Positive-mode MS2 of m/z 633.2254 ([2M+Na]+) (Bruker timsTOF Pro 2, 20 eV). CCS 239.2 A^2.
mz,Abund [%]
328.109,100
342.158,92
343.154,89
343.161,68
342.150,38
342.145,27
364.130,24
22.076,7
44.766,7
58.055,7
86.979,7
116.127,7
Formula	C15H16FN3O3
Smiles	CC(NC(=O)c1noc(-c2ccc(F)cc2)n1)C1CCOC1
